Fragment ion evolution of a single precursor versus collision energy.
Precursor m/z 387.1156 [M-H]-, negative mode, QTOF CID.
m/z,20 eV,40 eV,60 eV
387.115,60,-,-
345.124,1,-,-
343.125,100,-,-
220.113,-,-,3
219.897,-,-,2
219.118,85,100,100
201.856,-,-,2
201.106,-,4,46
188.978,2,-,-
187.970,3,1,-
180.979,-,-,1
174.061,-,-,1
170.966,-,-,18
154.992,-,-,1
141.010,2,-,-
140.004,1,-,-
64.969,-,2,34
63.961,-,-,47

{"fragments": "343.125 C16H24ClN2O2S-; 170.966 C7H4ClOS-; 64.969 HO2S-; 63.961 O2S-", "formula": "C17H25ClN2O4S", "smiles": "Cc1c(C(=O)O)cc(Cl)cc1S(=O)(=O)NCC1N(C)CCCC1(C)C", "name": "5-chloro-2-methyl-3-{[(1,3,3-trimethylpiperidin-2-yl)methyl]sulfamoyl}benzoic acid"}
